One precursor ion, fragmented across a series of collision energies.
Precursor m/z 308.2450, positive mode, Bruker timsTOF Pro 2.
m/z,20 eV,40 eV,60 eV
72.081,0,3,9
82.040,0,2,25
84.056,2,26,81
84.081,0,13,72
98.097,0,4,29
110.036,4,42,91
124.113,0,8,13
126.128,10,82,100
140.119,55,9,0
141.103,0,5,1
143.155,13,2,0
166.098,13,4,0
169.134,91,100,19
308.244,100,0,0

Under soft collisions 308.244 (C16H30N5O+) leads; under hard collisions 126.128 (C8H16N+) leads.
How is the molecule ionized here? [M+H]+
Which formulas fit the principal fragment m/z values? 169.134 C9H17N2O+; 166.098 C8H12N3O+; 143.155 C8H19N2+; 140.119 C7H14N3+; 126.128 C8H16N+; 124.113 C8H14N+; 110.036 C4H4N3O+; 98.097 C6H12N+
Empirical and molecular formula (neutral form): C16H29N5O
Which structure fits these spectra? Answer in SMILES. C(=O)(Nc1ccnn1C(C)CC)NC1CCN(CCC)CC1
